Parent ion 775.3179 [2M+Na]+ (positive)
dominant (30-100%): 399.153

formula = C19H24N2O6
fragments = 399.153 C19H24N2NaO6+
instrument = Bruker timsTOF Pro 2
collision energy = stepped 20/40/60 eV
ccs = 266.7
